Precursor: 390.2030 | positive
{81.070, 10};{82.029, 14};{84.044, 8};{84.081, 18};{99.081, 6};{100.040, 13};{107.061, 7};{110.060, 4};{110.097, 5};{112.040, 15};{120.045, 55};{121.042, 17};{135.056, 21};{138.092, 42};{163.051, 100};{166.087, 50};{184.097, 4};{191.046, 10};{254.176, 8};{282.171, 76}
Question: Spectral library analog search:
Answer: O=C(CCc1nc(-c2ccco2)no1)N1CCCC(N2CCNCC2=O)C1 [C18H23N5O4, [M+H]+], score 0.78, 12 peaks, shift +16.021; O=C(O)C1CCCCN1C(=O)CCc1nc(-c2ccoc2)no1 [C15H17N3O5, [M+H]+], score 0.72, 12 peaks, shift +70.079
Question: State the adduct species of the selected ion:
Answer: [M+H]+
Question: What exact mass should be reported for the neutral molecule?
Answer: 389.1951
Question: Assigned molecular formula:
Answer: C20H27N3O5
Question: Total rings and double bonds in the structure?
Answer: 9
Question: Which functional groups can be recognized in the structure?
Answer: amide; piperidine; furan
Question: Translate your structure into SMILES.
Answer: O=C(CCc1nc(-c2ccco2)no1)N1CCC(OCC2CCCCO2)CC1
Question: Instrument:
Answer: Bruker timsTOF Pro 2
Question: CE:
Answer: 40 eV
Question: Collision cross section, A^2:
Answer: 195.4
